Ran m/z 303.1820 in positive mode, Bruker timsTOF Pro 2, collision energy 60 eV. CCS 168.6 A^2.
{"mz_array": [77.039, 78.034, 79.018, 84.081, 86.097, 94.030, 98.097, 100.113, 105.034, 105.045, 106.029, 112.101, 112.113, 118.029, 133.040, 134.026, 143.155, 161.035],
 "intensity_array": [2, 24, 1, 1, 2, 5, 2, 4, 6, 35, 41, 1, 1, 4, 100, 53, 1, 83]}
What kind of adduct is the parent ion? [M+H]+. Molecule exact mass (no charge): 302.1743. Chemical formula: C16H22N4O2. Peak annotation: 161.035 C8H5N2O2+; 133.040 C7H5N2O+; 105.045 C6H5N2+. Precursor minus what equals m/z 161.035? C8H18N2. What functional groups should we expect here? amide; tertiary amine; furan; pyrazole. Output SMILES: CCC1CN(C)CCCN1C(=O)c1cc(-c2ccoc2)n[nH]1.
